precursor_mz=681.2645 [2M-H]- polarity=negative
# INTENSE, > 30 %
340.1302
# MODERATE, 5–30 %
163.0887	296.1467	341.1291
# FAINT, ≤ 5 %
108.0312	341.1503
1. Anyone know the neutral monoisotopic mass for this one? 341.1376
2. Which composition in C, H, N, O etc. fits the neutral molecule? C18H19N3O4
3. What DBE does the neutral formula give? 11
4. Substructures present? carboxylic acid, amide, benzene ring, piperidine
5. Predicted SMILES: O=C(O)c1cccc(C(=O)N2CCCC(c3noc(C4CC4)n3)C2)c1
6. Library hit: 3-[3-(5-cyclopropyl-1,2,4-oxadiazol-3-yl)piperidine-1-carbonyl]benzoic acid
7. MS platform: Bruker timsTOF Pro 2
8. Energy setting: stepped 20/40/60 eV
9. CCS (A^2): 255.2
